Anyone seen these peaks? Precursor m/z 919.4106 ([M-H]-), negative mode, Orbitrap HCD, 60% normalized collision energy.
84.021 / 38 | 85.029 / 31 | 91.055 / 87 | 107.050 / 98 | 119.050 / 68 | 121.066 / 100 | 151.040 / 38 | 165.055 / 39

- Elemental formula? C50H64O16
- Ontology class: Phenylpropanoids and polyketides > Macrolides and analogues
- What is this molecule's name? Deschlorothricin
- Give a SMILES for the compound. CC1OC(OC2C(O)CC(OC3CCCC4C3C=CC3CCCCC=CC5C=C(C(=O)O)C(C)CC56OC(=O)C(=C6O)OC(=O)C34C)OC2C)CC(OC(=O)c2c(C)cccc2OC)C1O
